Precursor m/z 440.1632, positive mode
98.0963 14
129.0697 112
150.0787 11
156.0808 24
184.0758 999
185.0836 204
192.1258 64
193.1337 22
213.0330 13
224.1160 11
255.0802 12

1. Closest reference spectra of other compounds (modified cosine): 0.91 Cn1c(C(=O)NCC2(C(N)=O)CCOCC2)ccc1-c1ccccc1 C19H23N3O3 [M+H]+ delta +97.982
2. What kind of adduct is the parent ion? [M+H]+
3. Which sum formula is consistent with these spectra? C23H25N3O4S
4. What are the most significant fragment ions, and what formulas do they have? 192.1258 C11H16N2O+, 184.0758 C12H10NO+
5. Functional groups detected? lactam, aniline nitrogen, sulfonamide, benzene ring
6. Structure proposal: CC(C)N1CCCn2cc(S(=O)(=O)Nc3ccc(Oc4ccccc4)cc3)cc2C1=O
7. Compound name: 1-OXO-N-(4-PHENOXYPHENYL)-2-(PROPAN-2-YL)-1H,2H,3H,4H,5H-PYRROLO[1,2-A][1,4]DIAZEPINE-8-SULFONAMIDE
8. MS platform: Orbitrap ID-X
9. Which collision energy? NCE 45%
